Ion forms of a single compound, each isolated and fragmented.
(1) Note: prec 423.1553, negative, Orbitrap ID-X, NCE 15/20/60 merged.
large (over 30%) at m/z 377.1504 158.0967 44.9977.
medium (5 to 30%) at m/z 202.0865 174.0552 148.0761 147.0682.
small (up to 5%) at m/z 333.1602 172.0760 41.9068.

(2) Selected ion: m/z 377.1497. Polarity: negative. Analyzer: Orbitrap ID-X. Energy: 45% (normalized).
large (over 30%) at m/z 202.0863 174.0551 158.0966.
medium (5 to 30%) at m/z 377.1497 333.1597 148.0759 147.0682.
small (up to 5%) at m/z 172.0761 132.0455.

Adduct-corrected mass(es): 378.1571 from 423.1553 as [M+HCOO]-; 378.1570 from 377.1497 as [M-H]-.
{"formula": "C22H22N2O4", "fragments": "from the [M-H]- precursor, 333.1597 C21H21N2O2-; 202.0863 C12H12NO2-; 174.0551 C10H8NO2-; 158.0966 C11H12N-; 148.0759 C9H10NO-", "smiles": "CC(=O)Nc1ccc(CC(=O)N2CCCC3(C2)OC(=O)c2ccccc23)cc1"}
